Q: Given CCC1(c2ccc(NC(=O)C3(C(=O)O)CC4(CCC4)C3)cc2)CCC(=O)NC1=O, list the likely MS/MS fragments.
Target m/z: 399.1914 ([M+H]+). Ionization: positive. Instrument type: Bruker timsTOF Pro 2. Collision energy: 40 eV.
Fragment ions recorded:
tall (30-100%): [240.1026 [C15H14NO2+] 268.0977 [C16H14NO3+] 188.1079 [C12H14NO+] 93.0707 [C7H9+] 226.0876 [C14H12NO2+] 146.0971 [C10H12N+]]
medium (5-30%): [205.1346 [C12H17N2O+] 121.0656 [C8H9O+] 313.1192 [C17H17N2O4+] 233.1296 [C13H17N2O2+] 212.0715 [C13H10NO2+] 174.0554 [C10H8NO2+] 94.0668 [C6H8N+] 77.0394 [C6H5+] 91.0552 [C7H7+] 160.1130 [C11H14N+] 308.1650 [C20H22NO2+] 112.0765 [C6H10NO+] 280.1695 [C19H22NO+] 212.1081 [C14H14NO+]]
Collision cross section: 206.7
